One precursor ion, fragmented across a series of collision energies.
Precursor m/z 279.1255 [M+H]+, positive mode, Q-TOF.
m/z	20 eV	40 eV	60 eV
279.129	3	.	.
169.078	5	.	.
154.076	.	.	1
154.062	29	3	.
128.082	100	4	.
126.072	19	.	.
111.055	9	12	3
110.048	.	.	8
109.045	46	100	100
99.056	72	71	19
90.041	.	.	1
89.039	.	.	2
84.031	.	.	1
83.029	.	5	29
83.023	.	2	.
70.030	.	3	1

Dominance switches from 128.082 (C5H10N3O+) to 109.045 (C7H6F+) across the collision energy range.
{"formula": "C13H15FN4O2", "smiles": "Cc1noc(CCNC(=O)NCc2ccccc2F)n1"}
